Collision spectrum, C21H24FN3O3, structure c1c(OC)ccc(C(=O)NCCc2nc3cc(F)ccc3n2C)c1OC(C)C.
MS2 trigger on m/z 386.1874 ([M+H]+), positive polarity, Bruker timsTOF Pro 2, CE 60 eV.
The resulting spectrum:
95.0500,13;108.0213,5;123.0448,5;151.0396,100 [C8H7O3+]
165.0829,4 [C9H10FN2+];177.0832,19 [C10H10FN2+]
